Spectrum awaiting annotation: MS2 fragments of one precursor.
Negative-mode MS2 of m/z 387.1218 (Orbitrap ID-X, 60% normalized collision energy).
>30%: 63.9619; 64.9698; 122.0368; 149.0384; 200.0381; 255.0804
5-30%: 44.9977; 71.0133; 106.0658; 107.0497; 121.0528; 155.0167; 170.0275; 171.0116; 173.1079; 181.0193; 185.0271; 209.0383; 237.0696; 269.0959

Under [M+HCOO]-, neutral M equals 387.1218 - 44.9982 = 342.1236 Da.
Mass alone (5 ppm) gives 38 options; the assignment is C15H22N2O5S, error -3.9 ppm, RDBE 6.
Fragment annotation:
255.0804 C11H15N2O3S-, loss of C5H8O4
200.0381 C8H10NO3S-, loss of C8H13NO4
149.0384 C4H9N2O2S-, loss of C12H14O5
64.9698 HO2S-, loss of C16H22N2O5
63.9619 O2S-, loss of C16H23N2O5
Here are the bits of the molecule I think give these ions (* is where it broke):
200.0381 *N(*)S(=O)(=O)c1cc(C)ccc1OC
149.0384 *N1CCN(S(*)(=O)=O)CC1
This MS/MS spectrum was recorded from COc1ccc(C)cc1S(=O)(=O)N1CCN(CCC(=O)O)CC1, which has the formula C15H22N2O5S.
